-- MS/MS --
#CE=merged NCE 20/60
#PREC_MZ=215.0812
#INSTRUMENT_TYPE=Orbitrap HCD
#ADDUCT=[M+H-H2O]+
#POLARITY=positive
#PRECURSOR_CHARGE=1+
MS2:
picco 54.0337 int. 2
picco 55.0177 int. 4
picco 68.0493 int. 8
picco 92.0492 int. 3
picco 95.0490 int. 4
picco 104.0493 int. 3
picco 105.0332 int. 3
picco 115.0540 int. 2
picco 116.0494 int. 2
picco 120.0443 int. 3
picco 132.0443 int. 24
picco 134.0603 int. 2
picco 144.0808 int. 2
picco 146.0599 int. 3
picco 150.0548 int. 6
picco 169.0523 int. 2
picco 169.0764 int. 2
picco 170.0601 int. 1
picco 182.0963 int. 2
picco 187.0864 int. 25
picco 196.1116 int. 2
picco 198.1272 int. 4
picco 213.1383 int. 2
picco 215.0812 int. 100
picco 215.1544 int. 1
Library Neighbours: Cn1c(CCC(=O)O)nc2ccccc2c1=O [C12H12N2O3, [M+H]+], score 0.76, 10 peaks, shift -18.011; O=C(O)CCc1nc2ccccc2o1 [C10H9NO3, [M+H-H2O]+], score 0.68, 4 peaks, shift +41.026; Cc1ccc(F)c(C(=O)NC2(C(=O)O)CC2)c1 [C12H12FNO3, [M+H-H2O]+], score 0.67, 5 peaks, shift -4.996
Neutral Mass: 232.0848
Candidate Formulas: C12H12N2O3 (-1.3 ppm), C9H16ClF3O (+1.3 ppm), C8H16F3O2P (+2.1 ppm); 7 CHNOPSFCl formulas within 5 ppm
Formula: C12H12N2O3
Fragments: 187.0864 C11H11N2O+; 55.0177 C3H3O+
Neutral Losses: CO (carbon monoxide) to 187.0864
Smiles: c1ccc2c(c1)c(=O)nc(CCC(=O)O)n2C
